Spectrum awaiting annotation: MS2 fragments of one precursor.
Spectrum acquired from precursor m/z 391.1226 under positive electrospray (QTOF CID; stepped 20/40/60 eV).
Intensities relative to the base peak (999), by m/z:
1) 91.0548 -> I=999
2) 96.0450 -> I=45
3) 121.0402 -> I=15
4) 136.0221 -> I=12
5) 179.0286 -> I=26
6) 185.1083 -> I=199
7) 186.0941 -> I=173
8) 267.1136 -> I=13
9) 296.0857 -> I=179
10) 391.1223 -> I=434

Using [M+H]+, the arithmetic 391.1226 - 1.0073 gives 390.1153 Da for M.
Formula: C21H18N4O2S, +0.7 ppm, RDBE 15 (one of 157 candidates at 10 ppm).
Explaining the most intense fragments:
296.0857 C16H14N3OS+, loss of C5H5NO
185.1083 C12H13N2+, loss of C9H6N2O2S
91.0548 C7H7+, loss of C14H12N4O2S; benzyl/tropylium
Interpreted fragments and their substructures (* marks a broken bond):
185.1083 *N(Cc1ccccc1)c1ccncc1
91.0548 *Cc1ccccc1
Correct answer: O=C(CCc1nc(-c2ccsc2)no1)N(Cc1ccccc1)c1ccncc1 with formula C21H18N4O2S
